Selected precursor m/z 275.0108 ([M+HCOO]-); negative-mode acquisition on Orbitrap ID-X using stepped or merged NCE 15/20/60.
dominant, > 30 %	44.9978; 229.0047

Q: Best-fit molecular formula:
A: C8H8Cl2N4
Q: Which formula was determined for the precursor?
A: C9H9Cl2N4O2-
Q: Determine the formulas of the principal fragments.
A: 229.0047 C8H7Cl2N4-
Q: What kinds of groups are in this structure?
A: guanidine, benzene ring, aryl chloride
Q: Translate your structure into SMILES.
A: NC(N)=NN=Cc1cccc(Cl)c1Cl
